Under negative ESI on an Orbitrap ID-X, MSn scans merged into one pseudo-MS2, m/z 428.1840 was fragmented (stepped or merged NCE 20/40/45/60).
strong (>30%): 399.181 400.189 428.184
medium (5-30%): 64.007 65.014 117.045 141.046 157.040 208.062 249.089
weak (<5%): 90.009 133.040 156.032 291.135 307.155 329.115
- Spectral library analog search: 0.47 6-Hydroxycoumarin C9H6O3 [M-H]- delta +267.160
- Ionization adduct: [M-H]-
- Deduce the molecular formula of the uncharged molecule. C23H23N7O2
- Formula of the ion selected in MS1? C23H22N7O2-
- Major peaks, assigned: 400.189 C22H22N7O-; 399.181 C22H21N7O-; 329.115 C18H13N6O-; 249.089 C13H9N6-; 208.062 C11H6N5-
- Candidate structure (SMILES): c1cccc(-n2ncc3c(Nc4ccc5c(c4)OCO5)nc(N4CCN(C)CC4)nc32)c1
